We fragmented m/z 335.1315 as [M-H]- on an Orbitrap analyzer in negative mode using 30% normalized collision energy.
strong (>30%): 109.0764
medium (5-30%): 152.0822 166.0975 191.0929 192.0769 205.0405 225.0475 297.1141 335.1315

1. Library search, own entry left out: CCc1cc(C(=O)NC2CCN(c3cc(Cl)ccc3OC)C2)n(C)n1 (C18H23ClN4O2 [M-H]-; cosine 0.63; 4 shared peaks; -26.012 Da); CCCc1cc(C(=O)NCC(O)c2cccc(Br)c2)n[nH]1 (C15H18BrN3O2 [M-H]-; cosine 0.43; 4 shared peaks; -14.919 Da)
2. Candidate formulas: C11H19ClF2N8 (-0.4 ppm), C16H18F2N4O2 (-3.0 ppm), C11H24N6O2S2 (-4.3 ppm); 29 CHNOPSFCl formulas within 5 ppm
3. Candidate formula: C16H18F2N4O2
4. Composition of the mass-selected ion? C16H17F2N4O2-
5. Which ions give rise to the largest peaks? 192.0769 C9H10N3O2-, 191.0929 C9H11N4O-, 166.0975 C8H12N3O-, 152.0822 C7H10N3O-, 109.0764 C6H9N2-
6. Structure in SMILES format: CCc1nc(N)n(CC(=O)NCc2ccc(F)cc2F)c(=O)c1C
